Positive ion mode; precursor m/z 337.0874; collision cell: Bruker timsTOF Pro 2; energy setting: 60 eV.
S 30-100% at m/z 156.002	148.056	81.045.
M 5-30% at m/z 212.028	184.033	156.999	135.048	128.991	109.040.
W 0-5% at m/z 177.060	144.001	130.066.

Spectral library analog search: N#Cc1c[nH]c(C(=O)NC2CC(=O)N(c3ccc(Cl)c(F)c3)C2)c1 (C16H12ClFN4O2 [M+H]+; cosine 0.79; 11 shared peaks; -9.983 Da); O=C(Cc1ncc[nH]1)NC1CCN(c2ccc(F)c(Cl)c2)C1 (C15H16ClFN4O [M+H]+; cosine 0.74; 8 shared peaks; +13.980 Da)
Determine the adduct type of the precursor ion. [M+H]+
Neutral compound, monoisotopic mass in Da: 336.0789
Possible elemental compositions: C11H7F3N10 (-1.8 ppm), C15H14ClFN4O2 (+3.5 ppm), C9H15F3N2O8 (+6.2 ppm), C16H9FN6O2 (+9.0 ppm); 103 CHNOPSFCl formulas within 10 ppm
Q: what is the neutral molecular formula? C15H14ClFN4O2
Annotate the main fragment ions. 156.002 C7H4ClFN+; 148.056 C9H7FN+; 128.991 C6H3ClF+
Structure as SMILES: O=C(Cc1ccn[nH]1)NC1CC(=O)N(c2ccc(Cl)c(F)c2)C1
